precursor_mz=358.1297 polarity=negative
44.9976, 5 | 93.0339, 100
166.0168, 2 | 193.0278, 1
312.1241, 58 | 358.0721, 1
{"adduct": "[M+HCOO]-", "candidate_formulas": "C18H19NO4 (+0.3 ppm), C10H21ClFN5O3 (-0.6 ppm), C13H22F3NO2S (-2.7 ppm), C12H25Cl2N3O2 (-2.8 ppm); 18 CHNOPSFCl formulas within 5 ppm", "formula": "C18H19NO4", "precursor_ion": "C19H20NO6-", "fragments": "312.1241 C18H18NO4-; 93.0339 C6H5O-; 44.9976 CHO2-", "groups": "ester, amide, benzene ring", "smiles": "CCOC(=O)c1cccc(NC(=O)CCOc2ccccc2)c1", "instrument": "Orbitrap ID-X", "collision_energy": "NCE 15/20/60 merged"}
